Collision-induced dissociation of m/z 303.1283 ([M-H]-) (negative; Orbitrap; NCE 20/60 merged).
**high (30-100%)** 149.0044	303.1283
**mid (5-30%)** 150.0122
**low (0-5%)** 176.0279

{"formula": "C15H20N4OS", "smiles": "c1cc2sc(NC3CCN(C4CCOCC4)C3)nc2cn1"}
